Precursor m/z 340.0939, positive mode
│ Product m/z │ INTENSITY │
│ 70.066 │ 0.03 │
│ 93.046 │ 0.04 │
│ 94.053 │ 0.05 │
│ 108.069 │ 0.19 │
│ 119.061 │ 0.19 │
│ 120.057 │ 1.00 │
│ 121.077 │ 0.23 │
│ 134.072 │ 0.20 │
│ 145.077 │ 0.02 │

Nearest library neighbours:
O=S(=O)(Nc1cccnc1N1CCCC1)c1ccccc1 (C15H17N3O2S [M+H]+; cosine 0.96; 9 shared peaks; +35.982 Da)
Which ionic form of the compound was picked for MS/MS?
[M+H]+
What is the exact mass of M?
339.0853
Anyone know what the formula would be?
C15H15F2N3O2S
Compound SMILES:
O=S(=O)(Nc1cccnc1N1CCCC1)c1ccc(F)cc1F
Instrument:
Bruker timsTOF Pro 2
Which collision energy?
60 eV
CCS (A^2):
170.8
